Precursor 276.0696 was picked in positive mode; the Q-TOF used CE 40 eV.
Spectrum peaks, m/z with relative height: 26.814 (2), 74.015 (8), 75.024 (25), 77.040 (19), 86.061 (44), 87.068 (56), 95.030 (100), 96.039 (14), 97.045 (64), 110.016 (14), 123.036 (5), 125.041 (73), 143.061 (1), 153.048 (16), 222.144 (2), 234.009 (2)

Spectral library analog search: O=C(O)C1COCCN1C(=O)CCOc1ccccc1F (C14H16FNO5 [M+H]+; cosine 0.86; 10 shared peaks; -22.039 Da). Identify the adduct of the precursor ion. [M+H]+. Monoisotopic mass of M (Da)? 275.0628. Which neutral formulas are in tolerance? C6H15ClFN5O2S (+1.5 ppm), C11H14FNO4S (-1.6 ppm), C10H12F2N3O2P (-4.3 ppm); 33 CHNOPSFCl formulas within 10 ppm. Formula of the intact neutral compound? C11H14FNO4S. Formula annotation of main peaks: 110.016 C6H3FO+, 97.045 C6H6F+, 95.030 C6H4F+, 87.068 C4H9NO+, 86.061 C4H8NO+. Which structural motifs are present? methoxy, sulfonamide, benzene ring, morpholine, aryl fluoride. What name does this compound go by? 4-(4-fluoro-3-methoxybenzenesulfonyl)morpholine. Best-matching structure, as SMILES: COc1cc(S(=O)(=O)N2CCOCC2)ccc1F.
